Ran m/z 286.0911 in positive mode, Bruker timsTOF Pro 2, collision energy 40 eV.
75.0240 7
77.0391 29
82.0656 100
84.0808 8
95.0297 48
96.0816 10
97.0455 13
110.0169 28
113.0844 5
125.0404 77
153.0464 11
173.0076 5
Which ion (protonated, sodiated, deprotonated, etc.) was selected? [M+H]+. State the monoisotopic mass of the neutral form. 285.0835. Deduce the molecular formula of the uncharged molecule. C13H16FNO3S. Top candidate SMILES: C#CC(C)(C)N(C)S(=O)(=O)c1ccc(F)c(OC)c1. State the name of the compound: 4-fluoro-3-methoxy-N-methyl-N-(2-methylbut-3-yn-2-yl)benzene-1-sulfonamide.
